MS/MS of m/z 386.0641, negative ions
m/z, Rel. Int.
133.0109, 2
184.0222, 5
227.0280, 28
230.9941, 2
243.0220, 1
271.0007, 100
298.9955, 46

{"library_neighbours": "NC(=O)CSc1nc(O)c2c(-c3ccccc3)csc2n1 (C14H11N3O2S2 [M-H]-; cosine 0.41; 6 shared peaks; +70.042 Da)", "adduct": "[M-H]-", "neutral_mass": "387.0711", "formula": "C18H17N3O3S2", "neutral_losses": "C4H9NO (morpholine) to 298.9955", "groups": "amide, thioether, benzene ring, morpholine, thiophene, pyrimidine", "name": "2-({4-hydroxy-5-phenylthieno[2,3-d]pyrimidin-2-yl}sulfanyl)-1-(morpholin-4-yl)ethan-1-one", "smiles": "O=C(CSc1nc(O)c2c(-c3ccccc3)csc2n1)N1CCOCC1", "instrument": "Bruker timsTOF Pro 2", "collision_energy": "40 eV", "ccs": "202.2"}
